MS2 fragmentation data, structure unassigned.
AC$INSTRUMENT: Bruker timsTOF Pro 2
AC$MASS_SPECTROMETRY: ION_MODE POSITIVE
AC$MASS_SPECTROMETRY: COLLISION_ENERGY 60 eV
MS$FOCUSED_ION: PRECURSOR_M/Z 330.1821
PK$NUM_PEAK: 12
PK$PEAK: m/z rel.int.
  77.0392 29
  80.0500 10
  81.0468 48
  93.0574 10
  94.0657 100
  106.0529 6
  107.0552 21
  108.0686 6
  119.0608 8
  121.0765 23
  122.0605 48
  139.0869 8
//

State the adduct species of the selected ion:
[M+H]+
Exact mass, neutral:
329.1739
Best-matching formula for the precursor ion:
C18H24N3O3+
Peak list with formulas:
122.0605 C7H8NO+, 94.0657 C6H8N+, 81.0468 C4H5N2+
Looking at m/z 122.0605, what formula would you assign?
C7H8NO+
Single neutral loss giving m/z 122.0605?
C11H16N2O2
What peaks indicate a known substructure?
77.0392 = phenyl
From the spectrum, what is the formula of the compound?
C18H23N3O3
What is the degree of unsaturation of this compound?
9
Which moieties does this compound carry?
amide; phenol; benzene ring; pyrazole
Translate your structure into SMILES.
Cc1ccc(O)c(NC(=O)C2CCOC2c2cnn(C(C)C)c2)c1
